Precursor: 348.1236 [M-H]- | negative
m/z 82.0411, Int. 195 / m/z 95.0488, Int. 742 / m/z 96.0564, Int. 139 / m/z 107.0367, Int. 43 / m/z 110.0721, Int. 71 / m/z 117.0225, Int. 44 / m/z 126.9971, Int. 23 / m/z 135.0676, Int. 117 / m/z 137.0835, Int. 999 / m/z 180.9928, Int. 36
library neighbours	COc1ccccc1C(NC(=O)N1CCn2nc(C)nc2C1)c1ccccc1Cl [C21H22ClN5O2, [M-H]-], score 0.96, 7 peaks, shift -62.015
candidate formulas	C16H20ClN5O2 (+0.9 ppm), C13H26ClF2NO3S (+5.4 ppm), C9H22F3N7S2 (-6.1 ppm), C16H19N3O6 (+10.0 ppm); 70 CHNOPSFCl formulas within 10 ppm
formula	C16H20ClN5O2
fragments	137.0835 C6H9N4-, 135.0676 C6H7N4-, 110.0721 C5H8N3-, 107.0367 C4H3N4-, 96.0564 C4H6N3-, 82.0411 C3H4N3-
smiles	N1(C(=O)NCc2ccc(Cl)cc2OCC)CCn2nc(C)nc2C1
name	N-[(4-chloro-2-ethoxyphenyl)methyl]-2-methyl-5H,6H,7H,8H-[1,2,4]triazolo[1,5-a]pyrazine-7-carboxamide
instrument	Bruker timsTOF Pro 2
collision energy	40 eV
ccs	186.1
